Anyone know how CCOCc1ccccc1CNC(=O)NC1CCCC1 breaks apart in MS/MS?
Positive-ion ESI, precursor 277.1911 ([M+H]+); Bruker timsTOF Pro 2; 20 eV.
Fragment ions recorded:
strong (>30%): 120.0817 231.1491
medium (5-30%): 105.0704
weak (<5%): 163.0896 166.1231 232.1439
